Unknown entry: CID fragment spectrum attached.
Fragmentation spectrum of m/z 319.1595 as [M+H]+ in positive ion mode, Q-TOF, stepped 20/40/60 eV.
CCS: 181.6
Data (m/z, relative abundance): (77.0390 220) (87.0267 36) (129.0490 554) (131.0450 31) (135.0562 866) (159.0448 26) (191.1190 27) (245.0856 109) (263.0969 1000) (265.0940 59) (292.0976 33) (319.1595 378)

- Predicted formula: C16H22N4OS
- Structure, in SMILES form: Cc1nc(NC(=O)c2cc(C3CC3)n(C(C)(C)C)n2)sc1C
